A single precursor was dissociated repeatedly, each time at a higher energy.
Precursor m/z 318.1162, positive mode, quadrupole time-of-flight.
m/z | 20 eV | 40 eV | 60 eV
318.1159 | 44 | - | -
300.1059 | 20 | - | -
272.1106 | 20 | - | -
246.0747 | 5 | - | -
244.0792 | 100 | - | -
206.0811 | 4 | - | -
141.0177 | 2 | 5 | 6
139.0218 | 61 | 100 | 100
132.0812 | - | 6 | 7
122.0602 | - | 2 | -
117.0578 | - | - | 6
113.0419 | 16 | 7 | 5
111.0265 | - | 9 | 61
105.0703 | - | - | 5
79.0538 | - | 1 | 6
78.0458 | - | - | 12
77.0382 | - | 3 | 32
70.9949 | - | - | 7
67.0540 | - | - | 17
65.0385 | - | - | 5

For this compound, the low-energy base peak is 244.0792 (C14H14NOS+) and the high-energy base peak is 139.0218 (C7H7OS+).
- Precursor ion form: [M+H]+
- Elemental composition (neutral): C17H19NO3S
- Molecular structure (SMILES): Cc1cc(C(=O)Nc2ccc(CC(C)C(=O)O)cc2)c(C)s1
